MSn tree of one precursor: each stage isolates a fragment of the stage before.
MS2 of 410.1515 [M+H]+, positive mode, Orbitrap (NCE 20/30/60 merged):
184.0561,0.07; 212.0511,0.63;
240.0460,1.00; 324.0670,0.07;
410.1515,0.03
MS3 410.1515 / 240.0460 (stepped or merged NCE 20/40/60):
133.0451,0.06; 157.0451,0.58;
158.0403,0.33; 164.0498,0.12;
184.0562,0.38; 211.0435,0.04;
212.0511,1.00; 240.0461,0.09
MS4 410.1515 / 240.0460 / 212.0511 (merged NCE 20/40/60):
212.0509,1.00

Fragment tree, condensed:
C22H21FN3O4+, minus C8H14N2O2 gives C14H7FNO2+, minus CO gives C13H7FNO+
Q: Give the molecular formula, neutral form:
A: C22H20FN3O4
Q: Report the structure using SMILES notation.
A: O=C(c1ccc(-c2nc3ccc(F)cc3o2)cc1)N1CCN(C(=O)C2(O)CC2)CC1
